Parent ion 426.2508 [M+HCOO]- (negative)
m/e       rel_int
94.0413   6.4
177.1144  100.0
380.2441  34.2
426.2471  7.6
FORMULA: C22H31N5O
NEUTRAL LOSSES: CH2O2 (formic acid from the adduct) to 380.2441
SMILES: CCCC(CCc1ccccc1)NC(=O)N1CCC(Nc2cccnn2)CC1
INSTRUMENT: Bruker timsTOF Pro 2
COLLISION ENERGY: 20/40/60 eV combined
CCS: 210.1
